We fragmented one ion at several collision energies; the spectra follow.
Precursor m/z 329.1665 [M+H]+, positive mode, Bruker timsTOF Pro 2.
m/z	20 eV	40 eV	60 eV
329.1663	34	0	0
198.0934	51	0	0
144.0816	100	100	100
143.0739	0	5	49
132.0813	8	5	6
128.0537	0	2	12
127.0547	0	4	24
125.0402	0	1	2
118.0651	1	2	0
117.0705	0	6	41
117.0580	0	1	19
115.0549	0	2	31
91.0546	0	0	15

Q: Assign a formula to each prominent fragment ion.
198.0934 C10H13FNO2+; 127.0547 C10H7+; 91.0546 C7H7+
Suggest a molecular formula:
C19H21FN2O2
Report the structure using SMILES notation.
c1(F)ccc(OCC(O)CNCCc2c[nH]c3ccccc23)cc1
